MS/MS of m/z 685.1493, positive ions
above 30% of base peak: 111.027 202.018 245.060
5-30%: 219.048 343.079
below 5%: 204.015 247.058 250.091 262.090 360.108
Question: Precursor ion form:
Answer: [2M+H]+
Question: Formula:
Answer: C14H18N2O4S2
Question: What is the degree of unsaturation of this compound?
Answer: 7
Question: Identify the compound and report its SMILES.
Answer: CNS(=O)(=O)c1cc(C(=O)N(C)Cc2sccc2C)c(C)o1
Question: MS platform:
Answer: Bruker timsTOF Pro 2
Question: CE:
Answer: 40 eV
Question: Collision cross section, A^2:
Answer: 247.1
